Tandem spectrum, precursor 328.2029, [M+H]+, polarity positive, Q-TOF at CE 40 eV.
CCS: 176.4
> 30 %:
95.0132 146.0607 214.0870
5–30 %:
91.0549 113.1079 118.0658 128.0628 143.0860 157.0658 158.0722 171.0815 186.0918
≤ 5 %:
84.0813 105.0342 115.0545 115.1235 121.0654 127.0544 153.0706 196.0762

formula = C19H25N3O2
smiles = CCN1CCN(Cc2ccc(CNC(=O)c3ccco3)cc2)CC1
